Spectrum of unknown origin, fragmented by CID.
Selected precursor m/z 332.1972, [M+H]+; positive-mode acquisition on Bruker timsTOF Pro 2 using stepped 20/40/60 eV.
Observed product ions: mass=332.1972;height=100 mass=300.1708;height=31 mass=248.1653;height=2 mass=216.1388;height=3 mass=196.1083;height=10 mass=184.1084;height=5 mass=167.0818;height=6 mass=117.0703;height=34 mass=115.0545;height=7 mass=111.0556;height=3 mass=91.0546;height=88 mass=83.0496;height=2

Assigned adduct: [M+H]+. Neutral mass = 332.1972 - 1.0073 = 331.1899 Da.
At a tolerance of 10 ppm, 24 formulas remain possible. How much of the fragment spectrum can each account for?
C18H25N3O3 +1.0 ppm, 100%
C12H26N7O2P +4.1 ppm, 96%
C11H22FN9O2 +5.7 ppm, 96%
C16H22FN7 -6.5 ppm, 68%
C14H21N9O +9.1 ppm, 72%
Selected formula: C18H25N3O3 (error +1.0 ppm, RDBE 8).
Top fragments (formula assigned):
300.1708 C17H22N3O2+, loss of methanol (CH4O)
196.1083 C9H14N3O2+, loss of C9H12O
117.0703 C9H9+, loss of C9H17N3O3
115.0545 C9H7+, loss of C9H19N3O3
91.0546 C7H7+, loss of C11H19N3O3; benzyl/tropylium
Cleaved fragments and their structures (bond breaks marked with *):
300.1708 *CC(Cc1ccccc1)NCC1CCC(c2nc(C)no2)O1
196.1083 *C(*)NCC1CCC(c2nc(C)no2)O1
117.0703 *CC(*)Cc1ccccc1
115.0545 *CC(*)Cc1ccccc1
These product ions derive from COCC(Cc1ccccc1)NCC1CCC(c2nc(C)no2)O1, molecular formula C18H25N3O3.
